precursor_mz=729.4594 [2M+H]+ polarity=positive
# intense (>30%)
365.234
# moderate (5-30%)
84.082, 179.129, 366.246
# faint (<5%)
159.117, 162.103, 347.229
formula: C22H28N4O
diagnostic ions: 84.082 = tetrahydropyridinium (piperidine type)
rdbe: 11
smiles: O=C(C1CCC(c2ccccc2)CC1)N1CCC(Nc2cccnn2)CC1
instrument: Bruker timsTOF Pro 2
collision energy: 20/40/60 eV combined
ccs: 280.5
